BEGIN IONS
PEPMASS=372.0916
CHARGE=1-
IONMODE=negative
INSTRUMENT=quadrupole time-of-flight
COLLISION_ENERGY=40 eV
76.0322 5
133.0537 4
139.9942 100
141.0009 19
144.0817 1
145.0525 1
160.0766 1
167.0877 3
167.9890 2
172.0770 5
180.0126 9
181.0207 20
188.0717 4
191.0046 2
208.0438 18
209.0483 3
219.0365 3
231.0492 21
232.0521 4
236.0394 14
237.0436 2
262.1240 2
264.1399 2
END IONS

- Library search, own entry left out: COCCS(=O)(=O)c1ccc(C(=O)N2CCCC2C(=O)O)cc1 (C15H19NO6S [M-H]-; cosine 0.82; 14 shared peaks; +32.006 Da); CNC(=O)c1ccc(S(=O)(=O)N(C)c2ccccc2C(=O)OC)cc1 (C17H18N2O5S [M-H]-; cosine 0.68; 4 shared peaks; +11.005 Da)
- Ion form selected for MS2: [M-H]-
- Mass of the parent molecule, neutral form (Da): 373.0984
- What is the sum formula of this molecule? C19H19NO5S
- Fragment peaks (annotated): 231.0492 C13H11O2S-, 181.0207 C8H7NO2S-, 139.9942 C6H4O2S-
- What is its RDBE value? 11
- Structure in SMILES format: O=C(O)C1CCCN1C(=O)c1ccc(S(=O)(=O)Cc2ccccc2)cc1
